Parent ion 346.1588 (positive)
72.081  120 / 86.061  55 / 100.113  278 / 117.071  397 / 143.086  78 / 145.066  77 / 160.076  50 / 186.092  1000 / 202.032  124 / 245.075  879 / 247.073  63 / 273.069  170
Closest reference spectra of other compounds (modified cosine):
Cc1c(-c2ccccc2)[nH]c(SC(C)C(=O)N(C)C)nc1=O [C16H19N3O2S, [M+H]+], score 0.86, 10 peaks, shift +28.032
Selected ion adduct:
[M+H]+
Possible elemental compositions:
C9H25FN7O2PS (+0.9 ppm), C18H23N3O2S (+1.2 ppm), C10H19N9O5 (+1.8 ppm), C9H24ClN7O5 (-3.5 ppm), C15H24F5NS (-10.0 ppm); 58 CHNOPSFCl formulas within 10 ppm
Which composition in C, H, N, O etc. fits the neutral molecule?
C18H23N3O2S
MS2 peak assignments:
273.069 C14H13N2O2S+, 245.075 C13H13N2OS+, 100.113 C6H14N+
SMILES:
Cc1c(-c2ccccc2)[nH]c(SC(C)C(=O)N(C)C(C)C)nc1=O
What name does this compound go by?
N-methyl-2-[(5-methyl-4-oxo-6-phenyl-1,4-dihydropyrimidin-2-yl)sulfanyl]-N-(propan-2-yl)propanamide
Which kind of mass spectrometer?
Bruker timsTOF Pro 2
Energy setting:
40 eV
CCS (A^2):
182.3
